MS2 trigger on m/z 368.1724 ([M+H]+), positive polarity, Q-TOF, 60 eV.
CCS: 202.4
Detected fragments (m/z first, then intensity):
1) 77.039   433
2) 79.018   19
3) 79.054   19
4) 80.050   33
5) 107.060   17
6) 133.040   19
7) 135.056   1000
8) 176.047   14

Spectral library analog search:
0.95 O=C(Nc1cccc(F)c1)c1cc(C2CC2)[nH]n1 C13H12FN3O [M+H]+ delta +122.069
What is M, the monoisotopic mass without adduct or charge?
367.1644
Formula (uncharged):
C19H21N5O3
Give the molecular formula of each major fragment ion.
135.056 C7H7N2O+, 77.039 C6H5+
2D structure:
CC(C)(C)n1nc(C(=O)Nc2ccc(-c3noc(=O)[nH]3)cc2)cc1C1CC1
